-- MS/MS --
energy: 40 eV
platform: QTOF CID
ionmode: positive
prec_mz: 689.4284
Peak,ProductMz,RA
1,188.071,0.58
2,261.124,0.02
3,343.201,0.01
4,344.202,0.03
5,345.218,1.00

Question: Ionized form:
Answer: [2M+H]+
Question: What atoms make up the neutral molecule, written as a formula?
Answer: C20H28N2O3
Question: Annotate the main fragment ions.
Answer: 345.218 C20H29N2O3+, 188.071 C11H10NO2+
Question: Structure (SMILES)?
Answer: CC(C)(C)C1CCN(C(=O)c2ccc3c(c2)CCCC(=O)N3)CCO1
